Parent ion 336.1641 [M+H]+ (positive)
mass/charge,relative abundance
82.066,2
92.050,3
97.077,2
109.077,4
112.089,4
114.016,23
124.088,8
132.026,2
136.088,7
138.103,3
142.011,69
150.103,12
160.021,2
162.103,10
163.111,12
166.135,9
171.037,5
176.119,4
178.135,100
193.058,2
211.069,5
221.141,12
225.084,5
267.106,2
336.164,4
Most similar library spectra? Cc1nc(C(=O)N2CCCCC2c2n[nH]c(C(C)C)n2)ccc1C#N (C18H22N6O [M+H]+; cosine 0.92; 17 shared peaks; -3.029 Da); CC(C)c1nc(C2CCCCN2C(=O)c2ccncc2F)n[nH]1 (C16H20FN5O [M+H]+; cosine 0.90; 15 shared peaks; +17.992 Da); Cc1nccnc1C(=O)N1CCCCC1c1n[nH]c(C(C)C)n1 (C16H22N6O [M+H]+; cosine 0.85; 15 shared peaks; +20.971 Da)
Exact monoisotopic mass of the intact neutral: 335.1558
Possible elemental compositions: C16H19F2N5O (+3.2 ppm), C16H22FN5S (-3.5 ppm), C15H21N5O4 (-7.6 ppm); 32 CHNOPSFCl formulas within 10 ppm
Identify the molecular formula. C16H19F2N5O
What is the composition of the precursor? C16H20F2N5O+
Major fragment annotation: 225.084 C11H11F2N2O+; 221.141 C11H17N4O+; 171.037 C7H5F2N2O+; 142.011 C6H2F2NO+; 114.016 C5H2F2N+
Structure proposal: CC(C)c1nc(C2CCCCN2C(=O)c2ncc(F)cc2F)n[nH]1
What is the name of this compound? 3,5-difluoro-2-{2-[5-(propan-2-yl)-1H-1,2,4-triazol-3-yl]piperidine-1-carbonyl}pyridine
Instrument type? Bruker timsTOF Pro 2
Energy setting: 40 eV
Collision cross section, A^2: 175.7
